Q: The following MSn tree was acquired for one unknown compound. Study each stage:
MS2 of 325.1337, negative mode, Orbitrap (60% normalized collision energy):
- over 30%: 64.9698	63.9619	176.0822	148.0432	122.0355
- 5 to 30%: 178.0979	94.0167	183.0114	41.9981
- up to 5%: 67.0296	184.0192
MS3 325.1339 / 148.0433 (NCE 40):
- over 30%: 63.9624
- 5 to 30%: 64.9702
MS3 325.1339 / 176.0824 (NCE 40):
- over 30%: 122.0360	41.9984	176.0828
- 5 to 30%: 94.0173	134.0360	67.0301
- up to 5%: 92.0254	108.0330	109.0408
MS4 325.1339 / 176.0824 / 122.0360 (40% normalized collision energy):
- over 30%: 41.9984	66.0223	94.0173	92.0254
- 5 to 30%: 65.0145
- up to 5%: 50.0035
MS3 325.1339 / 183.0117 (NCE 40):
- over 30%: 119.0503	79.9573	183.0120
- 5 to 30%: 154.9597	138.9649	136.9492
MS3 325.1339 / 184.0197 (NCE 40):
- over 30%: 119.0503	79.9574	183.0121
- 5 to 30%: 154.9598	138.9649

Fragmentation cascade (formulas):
C14H21N4O3S-, minus C9H11N3O gives C5H10NO2S-
C14H21N4O3S-, minus C5H11NO2S gives C9H10N3O-, minus C4H6 gives C5H4N3O-
1. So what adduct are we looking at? [M-H]-
2. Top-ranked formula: C14H22N4O3S
3. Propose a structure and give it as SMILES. O=C(c1cn[nH]c1)N1CCC(S(=O)(=O)N2CCCCC2)CC1
